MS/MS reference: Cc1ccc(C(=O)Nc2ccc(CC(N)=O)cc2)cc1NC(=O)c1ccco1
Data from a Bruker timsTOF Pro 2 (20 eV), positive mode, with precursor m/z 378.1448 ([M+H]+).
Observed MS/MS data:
109.1015 = 5
228.0666 = 54 C13H10NO3+
229.0765 = 9
230.0702 = 7
333.1233 = 35 C20H17N2O3+
334.1218 = 7 C19H16N3O3+
361.1158 = 15
378.1466 = 100 C21H20N3O4+
Collision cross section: 206.8
